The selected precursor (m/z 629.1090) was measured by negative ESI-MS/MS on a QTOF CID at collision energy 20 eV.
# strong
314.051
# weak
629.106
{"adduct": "[2M-H]-", "neutral_mass": "315.0577", "formula": "C13H14FNO5S", "fragments": "314.051 C13H13FNO5S-"}
